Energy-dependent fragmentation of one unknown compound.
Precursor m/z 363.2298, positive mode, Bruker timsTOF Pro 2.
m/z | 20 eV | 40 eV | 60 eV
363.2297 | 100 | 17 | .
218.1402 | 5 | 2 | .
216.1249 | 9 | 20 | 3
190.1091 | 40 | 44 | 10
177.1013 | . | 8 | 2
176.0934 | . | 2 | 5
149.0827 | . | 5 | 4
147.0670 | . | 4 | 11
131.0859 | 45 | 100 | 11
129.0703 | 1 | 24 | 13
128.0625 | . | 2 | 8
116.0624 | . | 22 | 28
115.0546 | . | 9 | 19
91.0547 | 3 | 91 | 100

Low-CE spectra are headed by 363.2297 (C21H27N6+); high-CE spectra are headed by 91.0547 (C7H7+).
{"adduct": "[M+H]+", "fragments": "216.1249 C11H14N5+, 190.1091 C9H12N5+, 147.0670 C7H7N4+, 131.0859 C10H11+, 129.0703 C10H9+, 116.0624 C9H8+, 115.0546 C9H7+, 91.0547 C7H7+", "formula": "C21H26N6", "smiles": "c1(C)nc(N2CCN(Cc3ccccc3C3CC3)CC2)c2cnn(C)c2n1"}
